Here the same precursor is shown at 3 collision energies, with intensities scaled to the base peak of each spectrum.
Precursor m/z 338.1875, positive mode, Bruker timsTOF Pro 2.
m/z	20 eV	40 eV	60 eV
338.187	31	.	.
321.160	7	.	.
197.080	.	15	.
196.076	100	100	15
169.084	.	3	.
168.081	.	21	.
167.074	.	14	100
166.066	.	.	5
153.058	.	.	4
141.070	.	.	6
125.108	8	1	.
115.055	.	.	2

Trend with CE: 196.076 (C13H10NO+) dominant early, 167.074 (C12H9N+) dominant late.
Adduct	[M+H]+
Fragments	196.076 C13H10NO+, 168.081 C12H10N+, 167.074 C12H9N+
Formula	C20H23N3O2
Smiles	Cc1c(C(=O)NC2CCCC(C(N)=O)C2)cccc1-c1ccccn1
